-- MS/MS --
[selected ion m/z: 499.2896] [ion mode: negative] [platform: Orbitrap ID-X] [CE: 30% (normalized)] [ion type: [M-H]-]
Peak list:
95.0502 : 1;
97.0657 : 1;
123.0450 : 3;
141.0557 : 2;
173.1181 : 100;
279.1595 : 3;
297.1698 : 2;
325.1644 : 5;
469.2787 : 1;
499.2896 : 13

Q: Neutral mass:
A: 500.2985
Q: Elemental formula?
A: C26H44O9
Q: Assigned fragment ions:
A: 325.1644 C17H25O6-; 279.1595 C16H23O4-; 173.1181 C9H17O3-; 123.0450 C7H7O2-
Q: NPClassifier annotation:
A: Polyketides > Linear polyketides > Open-chain polyketides
Q: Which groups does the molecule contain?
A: carboxylic acid, ester, alcohol, epoxide, long alkyl chain
Q: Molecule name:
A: Mupirocin
Q: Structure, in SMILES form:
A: OC1C(CC(C)=CC(=O)OCCCCCCCCC(=O)O)OCC(CC2OC2C(C)C(C)O)C1O
